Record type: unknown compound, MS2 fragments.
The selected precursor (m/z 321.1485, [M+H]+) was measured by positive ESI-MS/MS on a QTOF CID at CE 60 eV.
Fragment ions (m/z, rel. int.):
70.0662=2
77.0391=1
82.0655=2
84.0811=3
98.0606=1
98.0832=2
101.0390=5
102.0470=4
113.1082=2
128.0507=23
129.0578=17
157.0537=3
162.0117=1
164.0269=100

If [M+H]+ is correct, the neutral compound is 321.1485 - 1.0073 = 320.1412 Da.
44 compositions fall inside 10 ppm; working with C16H21ClN4O (+2.6 ppm; RDBE 8).
Working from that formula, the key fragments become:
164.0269 C9H7ClN+, loss of C7H15N3O
129.0578 C9H7N+, loss of C7H15ClN3O
128.0507 C9H6N+, loss of C7H16ClN3O
101.0390 C8H5+, loss of C8H17ClN4O
Structural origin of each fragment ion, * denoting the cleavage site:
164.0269 *Cc1c[nH]c2cc(Cl)ccc12
129.0578 *Cc1c[nH]c2cc(*)ccc12
128.0507 *Cc1c[nH]c2cc(*)ccc12
Identity: 1-[2-(aminomethyl)-4-methylpiperazin-1-yl]-2-(6-chloro-1H-indol-3-yl)ethan-1-one, C16H21ClN4O, structure CN1CCN(C(=O)Cc2c[nH]c3cc(Cl)ccc23)C(CN)C1.
